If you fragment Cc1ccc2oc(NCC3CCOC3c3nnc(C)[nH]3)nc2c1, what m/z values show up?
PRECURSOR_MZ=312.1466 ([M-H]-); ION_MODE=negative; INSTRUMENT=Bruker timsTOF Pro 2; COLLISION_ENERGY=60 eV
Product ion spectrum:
**> 30 %** 147.0561 122.0731
**5–30 %** 145.0396
Collision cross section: 191.2
